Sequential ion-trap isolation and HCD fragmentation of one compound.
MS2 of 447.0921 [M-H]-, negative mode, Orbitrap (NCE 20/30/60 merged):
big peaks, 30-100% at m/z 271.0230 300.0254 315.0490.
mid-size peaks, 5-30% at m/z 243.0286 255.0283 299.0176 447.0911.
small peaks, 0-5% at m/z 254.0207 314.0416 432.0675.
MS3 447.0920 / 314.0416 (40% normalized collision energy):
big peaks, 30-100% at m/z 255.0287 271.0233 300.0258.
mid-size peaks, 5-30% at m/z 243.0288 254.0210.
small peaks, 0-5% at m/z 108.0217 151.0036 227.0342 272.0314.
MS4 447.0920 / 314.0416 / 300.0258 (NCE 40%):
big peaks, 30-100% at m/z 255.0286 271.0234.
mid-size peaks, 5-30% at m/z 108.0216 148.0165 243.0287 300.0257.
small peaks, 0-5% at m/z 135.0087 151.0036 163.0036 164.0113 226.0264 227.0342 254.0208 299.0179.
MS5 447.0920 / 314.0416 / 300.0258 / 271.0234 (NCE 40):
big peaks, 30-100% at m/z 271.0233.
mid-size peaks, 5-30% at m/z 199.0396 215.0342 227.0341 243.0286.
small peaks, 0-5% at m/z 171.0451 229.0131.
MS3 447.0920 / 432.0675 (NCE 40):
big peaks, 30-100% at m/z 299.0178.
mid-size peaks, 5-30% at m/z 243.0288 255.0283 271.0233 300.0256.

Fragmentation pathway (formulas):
C21H19O11-, minus C5H9O4 gives C16H10O7-, minus CH2 gives C15H8O7-, minus CHO gives C14H7O6-
C21H19O11-, minus CH3 gives C20H16O11-
Formula	C21H20O11
Np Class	Shikimates and Phenylpropanoids / Flavonoids
Name	Quercetin 3-methyl ether 3'-xyloside
Smiles	COc1c(-c2ccc(O)c(OC3OCC(O)C(O)C3O)c2)oc2cc(O)cc(O)c2c1=O
